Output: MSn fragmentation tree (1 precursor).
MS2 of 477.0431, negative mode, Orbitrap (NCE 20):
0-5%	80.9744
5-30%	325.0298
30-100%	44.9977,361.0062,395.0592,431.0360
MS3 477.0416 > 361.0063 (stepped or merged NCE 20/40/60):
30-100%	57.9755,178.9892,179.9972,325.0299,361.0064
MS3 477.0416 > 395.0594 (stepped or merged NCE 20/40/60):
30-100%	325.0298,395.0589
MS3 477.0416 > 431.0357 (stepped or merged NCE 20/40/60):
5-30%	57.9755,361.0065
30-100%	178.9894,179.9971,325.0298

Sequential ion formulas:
C15H15ClF5N4O4S- -(CH3ClO2)-> C14H12F5N4O2S-
C15H15ClF5N4O4S- -(CH2O2)-> C14H13ClF5N4O2S-
- How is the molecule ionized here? [M+HCOO]-
- Formula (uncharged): C14H14ClF5N4O2S
- In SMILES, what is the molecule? COCc1nn2c(CN3CC(CC(F)(F)Cl)CC3=O)c(C(F)(F)F)nc2s1
- Known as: Padsevonil
